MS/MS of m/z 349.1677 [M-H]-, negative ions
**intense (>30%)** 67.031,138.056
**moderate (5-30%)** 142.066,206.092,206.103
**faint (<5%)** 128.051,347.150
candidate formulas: C15H25F3N4S (-0.6 ppm), C20H22N4O2 (+2.0 ppm), C15H28FN2O4P (-6.0 ppm), C13H27N4O5P (+8.8 ppm), C25H22N2 (-9.5 ppm); 47 CHNOPSFCl formulas within 10 ppm
formula: C20H22N4O2
rdbe: 12
smiles: N#Cc1cccc(C2(C(=O)NC3CC(Cn4cccn4)CC3O)CC2)c1
instrument: Bruker timsTOF Pro 2
collision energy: 40 eV
ccs: 192.0
